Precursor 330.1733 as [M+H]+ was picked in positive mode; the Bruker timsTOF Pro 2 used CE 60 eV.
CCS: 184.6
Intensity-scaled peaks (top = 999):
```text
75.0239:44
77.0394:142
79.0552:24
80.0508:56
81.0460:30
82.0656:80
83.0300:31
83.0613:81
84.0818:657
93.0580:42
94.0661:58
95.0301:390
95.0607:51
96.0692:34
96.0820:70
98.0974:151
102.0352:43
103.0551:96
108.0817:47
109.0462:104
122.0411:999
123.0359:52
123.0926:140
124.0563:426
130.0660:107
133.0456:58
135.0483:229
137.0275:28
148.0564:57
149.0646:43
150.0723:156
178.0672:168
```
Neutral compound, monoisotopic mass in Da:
329.1652
Which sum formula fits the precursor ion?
C17H21FN5O+
Fragment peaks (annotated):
124.0563 C7H7FN+; 122.0411 C7H5FN+; 84.0818 C5H10N+
Write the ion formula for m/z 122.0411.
C7H5FN+
Assign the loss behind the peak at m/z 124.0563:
C10H14N4O
Are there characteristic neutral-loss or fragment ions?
109.0462 = fluorobenzyl
Q: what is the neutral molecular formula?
C17H20FN5O
Anyone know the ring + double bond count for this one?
10
Groups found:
lactam; tertiary amine; benzene ring; pyrrolidine; aryl fluoride
Proposed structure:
O=C1C(n2cc(CN3CCCC3)nn2)CCN1c1ccccc1F
